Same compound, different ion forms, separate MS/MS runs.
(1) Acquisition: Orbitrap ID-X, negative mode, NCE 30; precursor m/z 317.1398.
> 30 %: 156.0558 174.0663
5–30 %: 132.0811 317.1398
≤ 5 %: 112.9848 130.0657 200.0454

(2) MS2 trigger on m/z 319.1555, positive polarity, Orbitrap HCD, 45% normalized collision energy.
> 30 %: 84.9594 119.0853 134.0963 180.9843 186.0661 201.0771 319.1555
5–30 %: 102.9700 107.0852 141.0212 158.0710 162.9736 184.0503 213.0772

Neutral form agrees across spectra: 318.1471 from 317.1398 as [M-H]-; 318.1482 from 319.1555 as [M+H]+.
1. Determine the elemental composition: C19H18N4O
2. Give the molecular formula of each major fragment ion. from the [M+H]+ precursor, 213.0772 C11H9N4O+; 201.0771 C10H9N4O+; 186.0661 C10H8N3O+; 134.0963 C9H12N+; 119.0853 C9H11+
3. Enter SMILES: Cc1ccc(CNC(=O)c2ccc(-c3cncnc3)nc2)cc1C
4. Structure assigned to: N-[(3,4-DIMETHYLPHENYL)METHYL]-6-(PYRIMIDIN-5-YL)PYRIDINE-3-CARBOXAMIDE
